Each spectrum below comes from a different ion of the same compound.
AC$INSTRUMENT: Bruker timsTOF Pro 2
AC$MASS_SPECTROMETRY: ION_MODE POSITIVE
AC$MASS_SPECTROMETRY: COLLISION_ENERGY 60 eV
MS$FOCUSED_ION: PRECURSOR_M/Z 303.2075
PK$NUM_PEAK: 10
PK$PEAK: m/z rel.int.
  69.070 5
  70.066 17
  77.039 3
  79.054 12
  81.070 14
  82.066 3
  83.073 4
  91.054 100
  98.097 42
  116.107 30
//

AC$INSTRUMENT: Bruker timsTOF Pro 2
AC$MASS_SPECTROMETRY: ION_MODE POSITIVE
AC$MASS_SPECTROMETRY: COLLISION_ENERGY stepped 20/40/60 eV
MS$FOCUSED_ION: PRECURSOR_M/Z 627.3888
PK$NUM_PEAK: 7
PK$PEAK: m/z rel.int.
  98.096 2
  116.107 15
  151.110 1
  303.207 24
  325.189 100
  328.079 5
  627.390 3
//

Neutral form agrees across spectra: 302.2002 from 303.2075 as [M+H]+, 302.1998 from 627.3888 as [2M+Na]+.
Top-ranked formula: C18H26N2O2. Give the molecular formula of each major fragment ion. from the [2M+Na]+ precursor, 325.189 C18H26N2NaO2+, 116.107 C6H14NO+. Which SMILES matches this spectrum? O=C(NC1CCC(c2ccccc2)C1)N1CCCC(CO)C1.
